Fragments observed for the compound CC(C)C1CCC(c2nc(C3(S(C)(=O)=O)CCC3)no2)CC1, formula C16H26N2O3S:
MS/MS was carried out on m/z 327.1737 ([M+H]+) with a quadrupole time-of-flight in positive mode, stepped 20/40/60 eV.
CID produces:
strong (>30%): 247.1812 [C15H23N2O+] 327.1746 [C16H27N2O3S+]
medium (5-30%): 69.0696 [C5H9+] 83.0852 [C6H11+]
weak (<5%): 81.0697 [C6H9+] 95.0603 [C5H7N2+] 125.1328 [C9H17+]
Ion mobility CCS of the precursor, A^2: 180.9
